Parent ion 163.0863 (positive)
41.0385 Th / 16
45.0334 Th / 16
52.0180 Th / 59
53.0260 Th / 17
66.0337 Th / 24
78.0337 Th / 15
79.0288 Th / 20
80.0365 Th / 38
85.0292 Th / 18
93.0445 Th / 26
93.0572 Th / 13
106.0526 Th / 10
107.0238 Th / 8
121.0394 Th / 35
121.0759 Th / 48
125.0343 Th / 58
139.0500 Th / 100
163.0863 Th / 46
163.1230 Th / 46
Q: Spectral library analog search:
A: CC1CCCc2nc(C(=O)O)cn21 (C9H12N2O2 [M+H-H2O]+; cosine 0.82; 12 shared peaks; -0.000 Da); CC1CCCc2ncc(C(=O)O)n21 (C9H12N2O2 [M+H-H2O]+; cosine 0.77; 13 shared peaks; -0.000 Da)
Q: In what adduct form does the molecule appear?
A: [M+H-H2O]+
Q: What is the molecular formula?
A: C9H12N2O2
Q: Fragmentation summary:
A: 121.0759 C7H9N2+; 121.0394 C6H5N2O+; 93.0445 C5H5N2+; 80.0365 C4H4N2+; 79.0288 C4H3N2+
Q: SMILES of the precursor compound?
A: CC1CCc2nc(C(=O)O)cn2C1
Q: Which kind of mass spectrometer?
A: Orbitrap ID-X, MSn scans merged into one pseudo-MS2
Q: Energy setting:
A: NCE 20/40/45/60 merged
